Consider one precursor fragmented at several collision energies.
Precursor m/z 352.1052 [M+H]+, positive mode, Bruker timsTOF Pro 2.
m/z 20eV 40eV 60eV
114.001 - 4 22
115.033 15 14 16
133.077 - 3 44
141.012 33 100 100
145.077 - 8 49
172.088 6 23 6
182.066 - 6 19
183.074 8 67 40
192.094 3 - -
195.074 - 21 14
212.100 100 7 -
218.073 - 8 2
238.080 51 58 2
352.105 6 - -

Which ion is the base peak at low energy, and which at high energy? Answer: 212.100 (C10H12F2N3+) and 141.012 (C5H5N2OS+), respectively.
Fragments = 212.100 C10H12F2N3+; 195.074 C10H9F2N2+; 183.074 C9H9F2N2+; 141.012 C5H5N2OS+
Formula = C15H15F2N5OS
Name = 1-{2-[1-(difluoromethyl)-1H-1,3-benzodiazol-2-yl]ethyl}-3-(4-methyl-1,3-thiazol-2-yl)urea
Smiles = Cc1csc(NC(=O)NCCc2nc3ccccc3n2C(F)F)n1
